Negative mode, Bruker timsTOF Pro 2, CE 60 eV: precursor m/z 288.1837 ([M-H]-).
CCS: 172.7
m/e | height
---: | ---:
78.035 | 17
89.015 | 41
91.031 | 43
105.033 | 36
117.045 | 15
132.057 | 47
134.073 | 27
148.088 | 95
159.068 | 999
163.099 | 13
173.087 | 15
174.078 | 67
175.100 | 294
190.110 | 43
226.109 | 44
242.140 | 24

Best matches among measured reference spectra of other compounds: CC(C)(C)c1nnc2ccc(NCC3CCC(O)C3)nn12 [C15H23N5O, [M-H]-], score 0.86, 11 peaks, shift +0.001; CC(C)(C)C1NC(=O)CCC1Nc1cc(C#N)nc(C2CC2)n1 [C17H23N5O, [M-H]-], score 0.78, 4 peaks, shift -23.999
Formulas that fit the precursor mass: C12H24FN5O2 (-1.5 ppm), C15H23N5O (+2.5 ppm), C14H28ClN3O (-3.9 ppm), C10H23F4N5 (+7.0 ppm), C14H27NO5 (+7.1 ppm); 8 CHNOPSFCl formulas within 10 ppm
Which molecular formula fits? C15H23N5O
Formula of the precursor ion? C15H22N5O-
Major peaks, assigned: 226.109 C12H12N5-; 190.110 C9H12N5-; 175.100 C9H11N4-; 174.078 C8H8N5-; 159.068 C8H7N4-
Proposed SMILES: O1CCC(Nc2ccc3nnc(C(C)(C)C)n3n2)C1(C)C
